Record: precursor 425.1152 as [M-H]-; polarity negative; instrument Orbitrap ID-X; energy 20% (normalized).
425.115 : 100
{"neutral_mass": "426.1225", "formula": "C20H21F3N2O3S"}
